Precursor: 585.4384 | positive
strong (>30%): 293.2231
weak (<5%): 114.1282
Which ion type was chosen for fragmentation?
[2M+H]+
Give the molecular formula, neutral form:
C17H28N2O2
Contained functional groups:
amide, lactam, long alkyl chain
Please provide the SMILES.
O=C1CC(C(=O)N2CCCCCCC2)C2CCCCC2N1
Instrument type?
Bruker timsTOF Pro 2
Energy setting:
40 eV
CCS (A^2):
246.7
